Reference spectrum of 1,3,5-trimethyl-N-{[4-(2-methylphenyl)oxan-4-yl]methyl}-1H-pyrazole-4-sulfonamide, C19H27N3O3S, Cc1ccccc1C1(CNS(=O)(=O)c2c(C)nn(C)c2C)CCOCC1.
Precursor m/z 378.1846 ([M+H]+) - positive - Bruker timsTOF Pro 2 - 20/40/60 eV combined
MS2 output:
105.0702/64 <C8H9+>, 109.0764/18 <C6H9N2+>, 110.0840/16 <C6H10N2+>
111.0919/30 <C6H11N2+>, 125.0714/9, 128.0624/19 <C10H8+>
129.0696/12 <C10H9+>, 131.0858/7 <C10H11+>, 143.0859/64 <C11H11+>
145.1014/18 <C11H13+>, 156.0934/10 <C12H12+>, 159.1173/10 <C12H15+>
171.1174/35 <C13H15+>, 173.0385/100, 190.0651/92
378.1853/45 <C19H28N3O3S+>
CCS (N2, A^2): 183.6
